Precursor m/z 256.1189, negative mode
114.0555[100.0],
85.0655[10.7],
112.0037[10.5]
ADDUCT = [M-H]-
FORMULA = C12H19NO5
GROUPS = carboxylic acid, amide, pyrrolidine
SMILES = O=C(O)C1CCCN1C(=O)COCC1CCCO1
INSTRUMENT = Bruker timsTOF Pro 2
COLLISION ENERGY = 60 eV
CCS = 173.6
